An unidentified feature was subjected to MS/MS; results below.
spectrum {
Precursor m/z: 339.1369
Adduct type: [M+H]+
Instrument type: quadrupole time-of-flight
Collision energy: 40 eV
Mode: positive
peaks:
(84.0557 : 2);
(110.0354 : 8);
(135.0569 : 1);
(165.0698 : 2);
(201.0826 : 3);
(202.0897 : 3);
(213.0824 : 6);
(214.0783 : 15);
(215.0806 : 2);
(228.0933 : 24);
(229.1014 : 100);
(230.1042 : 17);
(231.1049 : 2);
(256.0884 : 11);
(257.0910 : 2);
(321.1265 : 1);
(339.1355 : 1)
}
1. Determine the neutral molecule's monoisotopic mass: 338.1291
2. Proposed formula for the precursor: C17H16FN6O+
3. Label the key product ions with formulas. 256.0884 C14H11FN3O+; 228.0933 C13H11FN3+; 214.0783 C12H9FN3+; 213.0824 C13H10FN2+; 110.0354 C4H4N3O+
4. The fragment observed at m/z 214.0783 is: C12H9FN3+
5. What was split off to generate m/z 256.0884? C3H5N3
6. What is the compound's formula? C17H15FN6O
7. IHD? 13
8. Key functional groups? amide, benzene ring, aryl fluoride
9. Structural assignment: c1(F)ccc(-c2cc3c(nn2)CCN(C(=O)c2ncn(C)n2)C3)cc1
